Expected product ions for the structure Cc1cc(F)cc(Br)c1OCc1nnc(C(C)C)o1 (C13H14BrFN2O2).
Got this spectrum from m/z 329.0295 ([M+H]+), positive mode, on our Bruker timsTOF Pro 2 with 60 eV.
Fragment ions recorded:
abundant [> 30 %]: m/z 84.069; 126.079; 111.056
less abundant [5–30 %]: m/z 109.045; 69.046; 83.061; 138.048; 69.071
